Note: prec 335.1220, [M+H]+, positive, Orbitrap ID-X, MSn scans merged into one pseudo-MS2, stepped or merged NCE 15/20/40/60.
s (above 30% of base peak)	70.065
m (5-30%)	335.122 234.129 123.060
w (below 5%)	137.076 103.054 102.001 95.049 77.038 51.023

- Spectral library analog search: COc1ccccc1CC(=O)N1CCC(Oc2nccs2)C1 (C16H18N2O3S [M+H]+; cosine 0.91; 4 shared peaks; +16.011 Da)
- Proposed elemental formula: C17H19FN2O2S
- Telltale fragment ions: 70.065 = pyrrolinium (proline/pyrrolidine immonium)
- Compound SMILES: Cc1ccc(CCC(=O)N2CCC(Oc3nccs3)C2)cc1F
